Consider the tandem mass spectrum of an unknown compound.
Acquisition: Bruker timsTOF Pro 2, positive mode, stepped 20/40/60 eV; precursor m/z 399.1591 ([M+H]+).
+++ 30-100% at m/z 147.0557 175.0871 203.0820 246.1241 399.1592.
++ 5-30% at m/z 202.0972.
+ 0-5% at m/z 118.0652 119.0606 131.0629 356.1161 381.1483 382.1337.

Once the [M+H]+ adduct is accounted for, M = 399.1591 - 1.0073 = 398.1518 Da.
formula_candidates=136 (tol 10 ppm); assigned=C21H23ClN4O2; error=+2.2 ppm; rdbe=12
The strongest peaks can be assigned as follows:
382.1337 C21H21ClN3O2+, loss of ammonia (H3N)
246.1241 C13H16N3O2+, loss of C8H8ClN
203.0820 C11H11N2O2+, loss of C10H13ClN2
202.0972 C11H12N3O+, loss of C10H12ClNO
175.0871 C10H11N2O+, loss of C11H13ClN2O
147.0557 C8H7N2O+, loss of C13H17ClN2O
Record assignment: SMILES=O=C(c1cccc(N2CCCNC2=O)c1)N1CCNC(c2cccc(Cl)c2)C1; formula=C21H23ClN4O2
